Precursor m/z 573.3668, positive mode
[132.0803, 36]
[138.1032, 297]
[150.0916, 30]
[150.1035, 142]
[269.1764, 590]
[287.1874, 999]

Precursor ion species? [2M+H]+. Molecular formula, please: C16H22N4O. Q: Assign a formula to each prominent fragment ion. 287.1874 C16H23N4O+; 269.1764 C16H21N4+; 150.1035 C8H12N3+; 138.1032 C7H12N3+; 132.0803 C9H10N+. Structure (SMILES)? Cc1ccc(CO)cc1NCc1nnc2n1CCCCC2. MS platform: Bruker timsTOF Pro 2. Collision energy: stepped 20/40/60 eV. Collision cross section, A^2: 230.2.
